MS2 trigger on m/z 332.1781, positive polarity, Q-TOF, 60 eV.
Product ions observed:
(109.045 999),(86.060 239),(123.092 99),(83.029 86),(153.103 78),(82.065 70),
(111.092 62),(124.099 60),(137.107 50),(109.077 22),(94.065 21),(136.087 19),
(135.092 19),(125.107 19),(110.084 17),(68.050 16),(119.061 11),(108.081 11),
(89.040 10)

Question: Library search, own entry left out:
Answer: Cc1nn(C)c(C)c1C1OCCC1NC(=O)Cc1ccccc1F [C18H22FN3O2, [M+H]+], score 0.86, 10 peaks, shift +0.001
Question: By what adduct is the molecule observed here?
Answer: [M+H]+
Question: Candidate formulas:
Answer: C12H28Cl2FN5 (+0.7 ppm), C17H27ClFNO2 (-1.8 ppm), C18H22FN3O2 (+3.7 ppm); 36 CHNOPSFCl formulas within 10 ppm
Question: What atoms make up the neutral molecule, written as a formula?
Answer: C18H22FN3O2
Question: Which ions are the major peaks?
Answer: 153.103 C8H13N2O+, 123.092 C7H11N2+, 109.045 C7H6F+, 86.060 C4H8NO+, 82.065 C5H8N+
Question: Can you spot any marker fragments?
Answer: 109.045 = fluorobenzyl
Question: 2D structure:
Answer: Cc1nn(C)c(C)c1C1COCCN1C(=O)Cc1ccc(F)cc1
Question: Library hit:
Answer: 2-(4-fluorophenyl)-1-[3-(1,3,5-trimethyl-1H-pyrazol-4-yl)morpholin-4-yl]ethan-1-one
